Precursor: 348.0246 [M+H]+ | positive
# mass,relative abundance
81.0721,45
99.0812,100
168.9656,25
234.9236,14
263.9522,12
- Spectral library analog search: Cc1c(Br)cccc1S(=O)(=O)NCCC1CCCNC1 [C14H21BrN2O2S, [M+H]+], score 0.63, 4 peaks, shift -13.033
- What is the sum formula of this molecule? C13H18BrNO3S
- Fragment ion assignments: 168.9656 C7H6Br+, 99.0812 C6H11O+
- Putative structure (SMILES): Cc1cc(Br)ccc1S(=O)(=O)NC(C)C1CCOC1
- Compound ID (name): 4-bromo-2-methyl-N-[1-(oxolan-3-yl)ethyl]benzene-1-sulfonamide
- Instrument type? Bruker timsTOF Pro 2
- Collision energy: 20/40 eV combined
- Collision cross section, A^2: 166.3
